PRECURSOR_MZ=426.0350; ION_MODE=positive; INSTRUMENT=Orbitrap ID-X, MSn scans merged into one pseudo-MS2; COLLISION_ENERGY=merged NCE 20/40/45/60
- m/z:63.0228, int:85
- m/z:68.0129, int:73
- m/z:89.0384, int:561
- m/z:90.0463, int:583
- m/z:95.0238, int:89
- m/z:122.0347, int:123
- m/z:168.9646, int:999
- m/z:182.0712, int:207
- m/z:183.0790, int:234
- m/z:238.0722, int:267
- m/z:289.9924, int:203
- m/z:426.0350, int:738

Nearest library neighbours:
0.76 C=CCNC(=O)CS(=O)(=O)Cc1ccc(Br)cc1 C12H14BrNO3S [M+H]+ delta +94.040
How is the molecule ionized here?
[M+H]+
Determine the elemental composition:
C19H13BrFN5O
What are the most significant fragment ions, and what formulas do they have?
238.0722 C12H8N5O+, 168.9646 C7H6Br+, 89.0384 C7H5+
Structure, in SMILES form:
Fc1ccccc1-c1noc(-c2cncnc2NCc2ccccc2Br)n1
